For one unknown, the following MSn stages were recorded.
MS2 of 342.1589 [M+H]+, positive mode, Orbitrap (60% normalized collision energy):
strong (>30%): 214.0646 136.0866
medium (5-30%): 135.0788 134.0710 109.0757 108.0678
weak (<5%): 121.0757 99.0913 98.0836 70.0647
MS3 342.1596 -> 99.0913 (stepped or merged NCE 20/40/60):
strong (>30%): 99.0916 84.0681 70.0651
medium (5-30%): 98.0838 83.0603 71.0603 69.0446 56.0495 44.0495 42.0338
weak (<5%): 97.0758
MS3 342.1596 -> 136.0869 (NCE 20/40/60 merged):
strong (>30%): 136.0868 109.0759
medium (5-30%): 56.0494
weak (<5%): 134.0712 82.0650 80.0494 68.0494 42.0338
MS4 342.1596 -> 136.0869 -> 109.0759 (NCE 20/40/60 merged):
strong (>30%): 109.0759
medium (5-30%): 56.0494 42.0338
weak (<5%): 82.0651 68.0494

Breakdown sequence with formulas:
C14H24N5O3S+ -(C9H13N3O3S)-> C5H11N2+
C14H24N5O3S+ -(C7H14N2O3S)-> C7H10N3+ -(CHN)-> C6H9N2+
- Molecular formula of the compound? C14H23N5O3S
- What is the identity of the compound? 1-{5-methanesulfonyl-1-methyl-1H,4H,5H,6H,7H-pyrazolo[4,3-c]pyridine-4-carbonyl}-4-methylpiperazine
- Structure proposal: CN1CCN(C(=O)C2c3cnn(C)c3CCN2S(C)(=O)=O)CC1
